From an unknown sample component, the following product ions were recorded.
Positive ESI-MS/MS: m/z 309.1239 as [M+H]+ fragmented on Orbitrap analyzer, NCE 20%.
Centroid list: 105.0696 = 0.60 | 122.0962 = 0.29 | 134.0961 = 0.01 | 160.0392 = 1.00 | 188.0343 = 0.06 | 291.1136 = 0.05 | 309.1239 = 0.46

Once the [M+H]+ adduct is accounted for, M = 309.1239 - 1.0073 = 308.1166 Da.
The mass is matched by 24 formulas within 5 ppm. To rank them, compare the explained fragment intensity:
C18H16N2O3 +1.7 ppm, 100%
C15H17FN2O4 -2.0 ppm, 100%
C8H14F2N8O3 +3.0 ppm, 100%
Result: C18H16N2O3 (+1.7 ppm, RDBE 12). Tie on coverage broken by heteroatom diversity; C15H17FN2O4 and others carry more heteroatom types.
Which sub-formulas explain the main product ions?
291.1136 C18H15N2O2+, loss of water (H2O)
188.0343 C10H6NO3+, loss of C8H11N
160.0392 C9H6NO2+, loss of C9H11NO
122.0962 C8H12N+, loss of C10H5NO3
105.0696 C8H9+, loss of C10H8N2O3
The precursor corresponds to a C18H16N2O3 species with structure O=C(CN1C(=O)c2ccccc2C1=O)NCCc1ccccc1.
